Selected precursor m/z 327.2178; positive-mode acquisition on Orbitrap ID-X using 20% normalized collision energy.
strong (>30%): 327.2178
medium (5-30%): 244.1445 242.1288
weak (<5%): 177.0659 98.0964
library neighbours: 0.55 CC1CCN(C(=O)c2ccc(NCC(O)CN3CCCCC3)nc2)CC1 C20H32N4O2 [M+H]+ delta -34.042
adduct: [M+H]+
neutral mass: 326.2107
formula: C19H26N4O
smiles: C1CCCN(C2CCN(C(=O)c3cn4ccc(C)cc4n3)CC2)C1
